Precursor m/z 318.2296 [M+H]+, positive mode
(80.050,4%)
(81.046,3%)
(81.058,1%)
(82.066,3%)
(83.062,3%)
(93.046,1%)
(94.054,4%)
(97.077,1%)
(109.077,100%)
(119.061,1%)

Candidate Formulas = C14H28FN5O2 (-1.2 ppm), C17H27N5O (+2.4 ppm), C16H31NO5 (+6.6 ppm), C14H31N5OS (-8.2 ppm); 8 CHNOPSFCl formulas within 10 ppm
Formula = C17H27N5O
Smiles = CCn1nccc1C1OCCCC1CNCc1c(C)cnn1C
Instrument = Bruker timsTOF Pro 2
Collision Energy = 60 eV
Ccs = 175.1
